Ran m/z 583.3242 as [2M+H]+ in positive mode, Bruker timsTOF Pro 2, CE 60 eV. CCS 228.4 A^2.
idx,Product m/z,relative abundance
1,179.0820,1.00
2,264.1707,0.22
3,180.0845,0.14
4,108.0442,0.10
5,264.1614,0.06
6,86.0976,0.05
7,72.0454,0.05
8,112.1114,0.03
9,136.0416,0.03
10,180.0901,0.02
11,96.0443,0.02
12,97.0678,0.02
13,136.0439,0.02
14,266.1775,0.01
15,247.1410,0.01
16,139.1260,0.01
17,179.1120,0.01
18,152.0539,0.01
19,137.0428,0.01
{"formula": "C15H21N3O3", "fragments": "264.1707 C14H22N3O2+, 179.0820 C9H11N2O2+, 108.0442 C6H6NO+, 86.0976 C5H12N+, 72.0454 C3H6NO+", "groups": "amide; lactam; piperazine", "smiles": "CC(C)CC1C(=O)NCCN1C(=O)c1cc(C2CC2)no1"}
